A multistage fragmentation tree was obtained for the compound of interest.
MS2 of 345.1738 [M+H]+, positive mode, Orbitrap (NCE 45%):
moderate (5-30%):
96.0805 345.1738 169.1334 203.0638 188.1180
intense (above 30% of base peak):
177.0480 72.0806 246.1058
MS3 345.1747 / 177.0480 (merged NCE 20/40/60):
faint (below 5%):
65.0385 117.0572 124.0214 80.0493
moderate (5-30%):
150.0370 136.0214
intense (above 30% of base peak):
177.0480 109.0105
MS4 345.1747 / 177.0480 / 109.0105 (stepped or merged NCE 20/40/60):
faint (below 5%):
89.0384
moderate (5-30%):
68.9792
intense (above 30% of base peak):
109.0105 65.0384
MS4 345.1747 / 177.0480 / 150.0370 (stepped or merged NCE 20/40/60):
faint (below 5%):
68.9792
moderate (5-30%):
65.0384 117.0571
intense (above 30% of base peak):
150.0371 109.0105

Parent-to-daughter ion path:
C18H25N4OS+, minus C9H16N2O gives C9H9N2S+, minus CHN gives C8H8NS+
formula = C18H24N4OS
smiles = CC(C)N1CCC(N2CCN(c3nc4ccccc4s3)CC2)C1=O
